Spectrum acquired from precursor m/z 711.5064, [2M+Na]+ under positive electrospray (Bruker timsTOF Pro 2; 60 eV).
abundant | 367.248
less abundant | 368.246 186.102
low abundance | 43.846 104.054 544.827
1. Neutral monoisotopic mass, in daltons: 344.2576
2. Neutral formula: C20H32N4O
3. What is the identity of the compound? 3-[methyl({2-[1-(pyridin-4-yl)piperidin-4-yl]ethyl})amino]-1-(propan-2-yl)pyrrolidin-2-one
4. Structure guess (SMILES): CC(C)N1CCC(N(C)CCC2CCN(c3ccncc3)CC2)C1=O
